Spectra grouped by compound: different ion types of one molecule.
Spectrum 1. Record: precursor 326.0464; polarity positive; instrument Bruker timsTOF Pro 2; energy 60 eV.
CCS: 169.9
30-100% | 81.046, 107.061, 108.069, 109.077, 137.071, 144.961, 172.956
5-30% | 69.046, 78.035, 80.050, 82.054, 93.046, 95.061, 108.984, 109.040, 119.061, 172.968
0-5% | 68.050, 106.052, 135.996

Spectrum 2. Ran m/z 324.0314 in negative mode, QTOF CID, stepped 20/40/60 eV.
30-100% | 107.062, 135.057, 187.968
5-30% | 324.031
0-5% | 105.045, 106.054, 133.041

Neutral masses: 325.0391 from 326.0464 as [M+H]+, 325.0387 from 324.0314 as [M-H]-.
Formula	C14H13Cl2N3O2
Fragments	from the [M+H]+ precursor, 172.956 C7H3Cl2O+; 144.961 C6H3Cl2+; 109.077 C6H9N2+; 108.069 C6H8N2+; 107.061 C6H7N2+
Smiles	O=C(NC1(c2ncc[nH]2)CCOC1)c1cccc(Cl)c1Cl
